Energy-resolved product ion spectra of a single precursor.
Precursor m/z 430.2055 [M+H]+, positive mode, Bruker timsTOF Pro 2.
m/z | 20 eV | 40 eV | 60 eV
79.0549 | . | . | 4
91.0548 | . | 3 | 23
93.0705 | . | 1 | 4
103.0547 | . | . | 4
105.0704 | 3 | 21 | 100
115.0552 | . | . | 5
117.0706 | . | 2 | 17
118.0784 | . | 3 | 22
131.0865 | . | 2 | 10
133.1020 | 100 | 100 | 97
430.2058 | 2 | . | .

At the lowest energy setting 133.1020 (C10H13+) is the base peak; at the highest, 105.0704 (C8H9+) is.
Annotate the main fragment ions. 133.1020 C10H13+, 131.0865 C10H11+, 118.0784 C9H10+, 117.0706 C9H9+, 105.0704 C8H9+, 91.0548 C7H7+. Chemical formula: C24H31NO4S. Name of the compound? 2-(2,6-dimethylphenoxy)-N-(1,1-dioxo-1lambda6-thiolan-3-yl)-N-{[4-(propan-2-yl)phenyl]methyl}acetamide. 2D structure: Cc1cccc(C)c1OCC(=O)N(Cc1ccc(C(C)C)cc1)C1CCS(=O)(=O)C1.
